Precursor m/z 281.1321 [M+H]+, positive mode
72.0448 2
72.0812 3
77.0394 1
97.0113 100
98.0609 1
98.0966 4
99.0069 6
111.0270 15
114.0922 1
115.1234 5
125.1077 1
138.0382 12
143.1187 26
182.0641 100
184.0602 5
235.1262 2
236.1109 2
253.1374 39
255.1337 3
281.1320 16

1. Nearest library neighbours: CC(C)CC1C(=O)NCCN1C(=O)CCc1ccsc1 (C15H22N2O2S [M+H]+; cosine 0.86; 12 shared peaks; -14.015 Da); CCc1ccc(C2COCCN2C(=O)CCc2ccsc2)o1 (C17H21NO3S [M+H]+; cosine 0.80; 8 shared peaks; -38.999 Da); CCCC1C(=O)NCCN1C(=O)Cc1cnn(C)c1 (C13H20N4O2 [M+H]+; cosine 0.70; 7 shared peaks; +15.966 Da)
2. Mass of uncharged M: 280.1245
3. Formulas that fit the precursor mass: C14H20N2O2S (+1.0 ppm), C9H21ClN6S (+4.0 ppm), C19H17FO (-5.4 ppm), C11H19ClF2N4 (-6.5 ppm), C6H16F4N6O2 (-8.1 ppm); 25 CHNOPSFCl formulas within 10 ppm
4. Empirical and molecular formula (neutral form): C14H20N2O2S
5. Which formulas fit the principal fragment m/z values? 253.1374 C13H21N2OS+, 182.0641 C9H12NOS+, 97.0113 C5H5S+
6. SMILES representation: CC(C)C1C(=O)NCCN1C(=O)CCc1ccsc1
7. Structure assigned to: 3-(propan-2-yl)-4-[3-(thiophen-3-yl)propanoyl]piperazin-2-one
8. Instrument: Bruker timsTOF Pro 2
9. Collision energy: stepped 20/40/60 eV
10. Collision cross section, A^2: 164.0
